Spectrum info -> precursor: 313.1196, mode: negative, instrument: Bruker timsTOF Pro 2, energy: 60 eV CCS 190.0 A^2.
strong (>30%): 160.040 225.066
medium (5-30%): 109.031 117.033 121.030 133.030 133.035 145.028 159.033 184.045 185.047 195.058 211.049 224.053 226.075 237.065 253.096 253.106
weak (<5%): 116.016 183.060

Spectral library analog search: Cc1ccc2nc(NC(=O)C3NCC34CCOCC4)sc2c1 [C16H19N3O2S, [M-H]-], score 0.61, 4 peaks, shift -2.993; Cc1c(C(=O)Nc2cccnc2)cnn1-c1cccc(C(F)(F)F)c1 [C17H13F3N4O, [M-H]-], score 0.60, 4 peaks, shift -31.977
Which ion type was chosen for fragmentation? [M-H]-
Possible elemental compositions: C17H18N2O4 (+0.7 ppm), C9H22N4O6S (+2.8 ppm), C15H23FN2S2 (-5.7 ppm); 50 CHNOPSFCl formulas within 10 ppm
Candidate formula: C17H18N2O4
Assign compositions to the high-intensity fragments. 226.075 C13H10N2O2-, 225.066 C13H9N2O2-, 160.040 C9H6NO2-, 159.033 C9H5NO2-, 117.033 C8H5O-
Elucidated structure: COc1ccc(C=Cc2ncc(C(=O)O)c(C(C)C)n2)cc1O
